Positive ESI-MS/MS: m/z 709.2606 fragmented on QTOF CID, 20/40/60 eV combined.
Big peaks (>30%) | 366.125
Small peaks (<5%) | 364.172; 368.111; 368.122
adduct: [2M+Na]+
formula: C18H21N3O2S
precursor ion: C36H42N6NaO4S2+
rdbe: 10
